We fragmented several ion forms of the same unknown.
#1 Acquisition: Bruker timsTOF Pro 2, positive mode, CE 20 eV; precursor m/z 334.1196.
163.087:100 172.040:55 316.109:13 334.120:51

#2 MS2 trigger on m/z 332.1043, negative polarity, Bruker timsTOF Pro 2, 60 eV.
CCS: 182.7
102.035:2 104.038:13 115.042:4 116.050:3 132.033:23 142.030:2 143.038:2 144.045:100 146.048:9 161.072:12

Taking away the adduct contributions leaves 333.1123 from 334.1196 as [M+H]+, 333.1116 from 332.1043 as [M-H]-.
{"formula": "C19H15N3O3", "fragments": "from the [M-H]- precursor, 161.072 C9H9N2O-; 146.048 C8H6N2O-; 144.045 C9H6NO-; 132.033 C7H4N2O-; 104.038 C6H4N2-", "smiles": "CCc1nc2cc(NC(=O)c3c[nH]c4ccccc4c3=O)ccc2o1"}
